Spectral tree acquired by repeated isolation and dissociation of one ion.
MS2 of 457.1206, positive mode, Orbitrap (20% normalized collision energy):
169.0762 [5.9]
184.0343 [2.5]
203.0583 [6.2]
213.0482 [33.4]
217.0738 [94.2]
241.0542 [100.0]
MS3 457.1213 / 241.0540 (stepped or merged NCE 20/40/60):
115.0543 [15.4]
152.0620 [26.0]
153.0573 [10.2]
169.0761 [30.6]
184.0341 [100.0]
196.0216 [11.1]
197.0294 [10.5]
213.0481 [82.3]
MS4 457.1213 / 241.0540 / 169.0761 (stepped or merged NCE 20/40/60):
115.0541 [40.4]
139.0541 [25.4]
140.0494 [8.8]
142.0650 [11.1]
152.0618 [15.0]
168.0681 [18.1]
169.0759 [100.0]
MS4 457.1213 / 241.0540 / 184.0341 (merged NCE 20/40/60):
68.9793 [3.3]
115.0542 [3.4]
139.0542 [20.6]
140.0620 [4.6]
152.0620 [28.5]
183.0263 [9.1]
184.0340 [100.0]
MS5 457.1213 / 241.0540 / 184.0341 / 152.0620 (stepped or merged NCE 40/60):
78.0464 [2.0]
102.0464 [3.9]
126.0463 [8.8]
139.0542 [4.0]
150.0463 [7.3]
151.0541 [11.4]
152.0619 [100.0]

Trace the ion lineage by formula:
C21H22ClN6O2S+, minus C9H13ClN2O2 gives C12H9N4S+
Q: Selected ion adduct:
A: [M+H]+
Q: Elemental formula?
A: C21H21ClN6O2S
Q: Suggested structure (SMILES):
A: c1(-c2ccccc2-c2nn[nH]n2)ccc(Cn2c(CCCC)nc(Cl)c2C(=O)OC)s1
